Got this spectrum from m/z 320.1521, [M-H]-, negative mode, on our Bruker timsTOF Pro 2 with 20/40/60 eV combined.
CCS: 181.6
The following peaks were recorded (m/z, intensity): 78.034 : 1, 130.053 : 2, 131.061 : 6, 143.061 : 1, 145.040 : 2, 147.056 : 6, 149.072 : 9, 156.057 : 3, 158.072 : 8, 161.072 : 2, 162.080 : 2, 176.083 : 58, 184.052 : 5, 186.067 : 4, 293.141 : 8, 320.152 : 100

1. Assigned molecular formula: C18H19N5O
2. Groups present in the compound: nitrile; benzene ring; imidazole
3. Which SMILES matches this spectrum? CCc1nn(CCc2nc3ccccc3[nH]2)c(=O)c(C#N)c1CC
